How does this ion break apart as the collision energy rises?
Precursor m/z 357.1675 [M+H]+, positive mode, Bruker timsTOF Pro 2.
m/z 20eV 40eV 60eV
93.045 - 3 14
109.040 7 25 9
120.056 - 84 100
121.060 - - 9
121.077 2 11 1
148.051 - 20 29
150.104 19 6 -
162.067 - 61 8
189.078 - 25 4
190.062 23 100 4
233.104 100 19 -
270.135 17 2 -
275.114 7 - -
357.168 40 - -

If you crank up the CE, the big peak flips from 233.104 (C11H13N4O2+) to 120.056 (C6H6N3+).
Write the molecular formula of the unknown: C17H20N6O3. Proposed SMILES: Cc1oc(-c2cnn(C)c2)nc1C(=O)N1CCOC(c2cnn(C)c2)C1.
